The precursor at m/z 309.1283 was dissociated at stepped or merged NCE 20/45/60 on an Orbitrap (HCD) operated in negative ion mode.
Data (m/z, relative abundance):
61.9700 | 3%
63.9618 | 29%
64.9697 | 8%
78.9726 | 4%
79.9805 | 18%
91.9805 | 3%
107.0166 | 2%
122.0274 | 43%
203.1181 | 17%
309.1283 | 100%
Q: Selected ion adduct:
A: [M-H]-
Q: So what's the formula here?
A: C15H22N2O3S
Q: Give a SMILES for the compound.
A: CCCS(=O)(=O)NCC1CC(=O)N(Cc2ccccc2)C1
